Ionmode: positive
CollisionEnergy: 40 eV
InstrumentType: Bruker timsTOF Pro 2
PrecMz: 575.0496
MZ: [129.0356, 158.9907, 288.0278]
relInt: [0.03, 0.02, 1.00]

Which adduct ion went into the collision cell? [2M+H]+
Best-fit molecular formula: C10H10FN3O2S2
Annotation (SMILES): CCc1nnc(NS(=O)(=O)c2ccccc2F)s1
Annotated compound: N-(5-ethyl-1,3,4-thiadiazol-2-yl)-2-fluorobenzene-1-sulfonamide
